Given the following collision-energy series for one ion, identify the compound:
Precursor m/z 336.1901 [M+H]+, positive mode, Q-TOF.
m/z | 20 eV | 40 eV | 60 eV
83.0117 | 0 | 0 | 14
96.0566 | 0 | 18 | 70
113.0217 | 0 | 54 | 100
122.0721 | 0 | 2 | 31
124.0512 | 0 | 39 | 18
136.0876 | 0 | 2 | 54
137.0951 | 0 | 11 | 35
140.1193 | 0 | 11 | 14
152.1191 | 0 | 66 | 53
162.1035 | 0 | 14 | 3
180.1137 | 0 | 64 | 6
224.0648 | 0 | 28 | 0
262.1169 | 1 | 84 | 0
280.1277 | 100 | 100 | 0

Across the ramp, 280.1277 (C11H17F3N3O2+) is the base peak at the low end and 113.0217 (C3H4F3O+) at the high end.
fragments	280.1277 C11H17F3N3O2+; 262.1169 C11H15F3N3O+; 224.0648 C7H9F3N3O2+; 140.1193 C7H14N3+; 113.0217 C3H4F3O+
formula	C15H24F3N3O2
smiles	CC(C)(C)c1cc(NC(=O)COCC(F)(F)F)n(C(C)(C)C)n1
